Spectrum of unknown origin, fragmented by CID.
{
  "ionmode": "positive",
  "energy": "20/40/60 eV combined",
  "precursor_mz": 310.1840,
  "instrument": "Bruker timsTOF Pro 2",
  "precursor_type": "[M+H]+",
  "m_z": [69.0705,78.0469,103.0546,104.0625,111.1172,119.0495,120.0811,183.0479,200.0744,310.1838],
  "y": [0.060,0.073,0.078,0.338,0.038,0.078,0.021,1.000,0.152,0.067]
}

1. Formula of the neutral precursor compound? C17H27NO2S
2. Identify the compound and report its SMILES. CCCC(NCc1cccc(CS(C)(=O)=O)c1)C1CCC1
